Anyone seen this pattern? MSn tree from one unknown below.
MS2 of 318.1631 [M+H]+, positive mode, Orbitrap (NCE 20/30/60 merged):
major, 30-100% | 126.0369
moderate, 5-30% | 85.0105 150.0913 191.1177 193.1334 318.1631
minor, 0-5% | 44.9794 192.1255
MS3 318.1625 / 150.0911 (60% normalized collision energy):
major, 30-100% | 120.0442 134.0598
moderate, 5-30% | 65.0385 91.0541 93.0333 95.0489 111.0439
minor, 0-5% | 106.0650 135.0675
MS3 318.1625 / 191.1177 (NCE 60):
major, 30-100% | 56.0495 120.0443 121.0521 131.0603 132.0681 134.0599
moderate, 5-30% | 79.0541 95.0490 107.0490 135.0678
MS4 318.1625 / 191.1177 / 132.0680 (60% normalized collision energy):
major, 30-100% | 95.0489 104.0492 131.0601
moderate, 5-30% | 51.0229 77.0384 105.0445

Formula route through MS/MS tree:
C17H24N3OS+, minus C8H12N2S gives C9H12NO+
C17H24N3OS+, minus C6H9NS gives C11H15N2O+, minus C3H7O gives C8H8N2+
Which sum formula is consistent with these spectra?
C17H23N3OS
Q: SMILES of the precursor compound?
COc1ccccc1N1CCN(Cc2sc(C)nc2C)CC1
